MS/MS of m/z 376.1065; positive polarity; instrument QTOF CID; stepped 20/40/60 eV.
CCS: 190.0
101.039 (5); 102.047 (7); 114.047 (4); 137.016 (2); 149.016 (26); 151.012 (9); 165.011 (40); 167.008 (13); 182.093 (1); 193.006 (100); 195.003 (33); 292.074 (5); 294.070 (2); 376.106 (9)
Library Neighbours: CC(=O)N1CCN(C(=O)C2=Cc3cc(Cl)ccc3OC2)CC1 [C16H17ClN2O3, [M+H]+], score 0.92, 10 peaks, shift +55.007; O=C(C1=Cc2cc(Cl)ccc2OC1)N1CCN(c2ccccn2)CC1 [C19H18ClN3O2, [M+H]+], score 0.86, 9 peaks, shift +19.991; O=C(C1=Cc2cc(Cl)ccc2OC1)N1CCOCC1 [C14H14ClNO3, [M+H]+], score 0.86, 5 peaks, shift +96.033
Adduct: [M+H]+
Formula: C18H18ClN3O4
Precursor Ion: C18H19ClN3O4+
Fragments: 193.006 C10H6ClO2+; 165.011 C9H6ClO+; 149.016 C9H6Cl+
Groups: amide, methoxy, benzene ring, pyrrolidine, aryl chloride
Smiles: COC1CC(c2nnc(C)o2)N(C(=O)C2=Cc3cc(Cl)ccc3OC2)C1
